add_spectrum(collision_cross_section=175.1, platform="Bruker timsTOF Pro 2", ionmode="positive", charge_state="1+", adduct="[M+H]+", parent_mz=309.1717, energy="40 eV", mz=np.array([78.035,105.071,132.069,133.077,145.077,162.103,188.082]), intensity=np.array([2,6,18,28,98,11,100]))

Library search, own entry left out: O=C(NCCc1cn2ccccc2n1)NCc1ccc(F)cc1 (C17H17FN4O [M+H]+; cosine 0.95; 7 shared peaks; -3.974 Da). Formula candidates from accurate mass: C10H22ClFN8 (+1.4 ppm), C18H20N4O (+2.3 ppm), C17H24O5 (+6.7 ppm), C15H26F2O2S (+7.4 ppm); 25 CHNOPSFCl formulas within 10 ppm. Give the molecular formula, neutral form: C18H20N4O. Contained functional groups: urea, benzene ring, pyridine, imidazole. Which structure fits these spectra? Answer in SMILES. Cc1cccc(CNC(=O)NCCc2cn3ccccc3n2)c1.
